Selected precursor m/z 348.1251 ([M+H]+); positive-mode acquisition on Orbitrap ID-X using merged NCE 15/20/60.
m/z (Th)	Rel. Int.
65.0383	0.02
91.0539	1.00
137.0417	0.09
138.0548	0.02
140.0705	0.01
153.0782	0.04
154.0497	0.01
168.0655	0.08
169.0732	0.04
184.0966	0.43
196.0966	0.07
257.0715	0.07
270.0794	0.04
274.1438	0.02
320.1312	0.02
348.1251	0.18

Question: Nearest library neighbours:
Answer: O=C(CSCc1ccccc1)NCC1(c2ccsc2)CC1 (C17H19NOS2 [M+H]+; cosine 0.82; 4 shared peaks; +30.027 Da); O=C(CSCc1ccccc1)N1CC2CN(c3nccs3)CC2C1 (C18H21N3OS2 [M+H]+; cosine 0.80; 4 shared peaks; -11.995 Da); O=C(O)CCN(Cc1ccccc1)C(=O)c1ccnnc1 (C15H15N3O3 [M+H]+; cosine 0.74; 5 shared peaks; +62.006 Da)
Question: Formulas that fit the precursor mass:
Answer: C12H24Cl2FN3O3 (-0.1 ppm), C19H14FN5O (-1.2 ppm), C13H28Cl2NO3P (-1.6 ppm), C18H21NO4S (-3.8 ppm); 36 CHNOPSFCl formulas within 5 ppm
Question: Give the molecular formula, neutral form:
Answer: C18H21NO4S
Question: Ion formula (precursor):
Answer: C18H22NO4S+
Question: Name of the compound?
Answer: 2-(benzylsulfanyl)-N-(3,4,5-trimethoxyphenyl)acetamide
Question: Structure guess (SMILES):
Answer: COc1cc(NC(=O)CSCc2ccccc2)cc(OC)c1OC
